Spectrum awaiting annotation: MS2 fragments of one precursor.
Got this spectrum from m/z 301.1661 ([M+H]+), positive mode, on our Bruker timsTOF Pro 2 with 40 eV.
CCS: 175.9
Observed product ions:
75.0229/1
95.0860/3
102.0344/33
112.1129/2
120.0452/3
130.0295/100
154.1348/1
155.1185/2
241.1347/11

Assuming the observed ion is [M+H]+, M is 301.1661 - 1.0073 = 300.1588 Da.
For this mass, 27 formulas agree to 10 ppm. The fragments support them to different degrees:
C8H22ClFN8O -0.3 ppm, 72%
C16H20N4O2 +0.7 ppm, 100%
C9H20N10S -1.6 ppm, 93%
C13H21FN4O3 -3.1 ppm, 79%
C11H21ClN8 +3.5 ppm, 72%
Preferred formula C16H20N4O2 -- +0.7 ppm, RDBE 9, strongest fragment support.
My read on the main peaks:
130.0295 C8H4NO+, loss of C8H17N3O
102.0344 C7H4N+, loss of C9H17N3O2
95.0860 C7H11+, loss of C9H10N4O2
The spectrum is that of 1-{3-methyl-1-[4-(1,2,4-oxadiazol-3-yl)benzoyl]piperidin-2-yl}methanamine, C16H20N4O2, SMILES CC1CCCN(C(=O)c2ccc(-c3ncon3)cc2)C1CN.
